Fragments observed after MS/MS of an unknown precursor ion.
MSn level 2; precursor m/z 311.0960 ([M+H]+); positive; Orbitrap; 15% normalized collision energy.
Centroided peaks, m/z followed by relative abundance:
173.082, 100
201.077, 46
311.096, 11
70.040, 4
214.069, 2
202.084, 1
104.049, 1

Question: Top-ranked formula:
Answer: C16H14N4OS
Question: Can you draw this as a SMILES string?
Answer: O=C(Nn1cnnc1)C(Sc1ccccc1)c1ccccc1
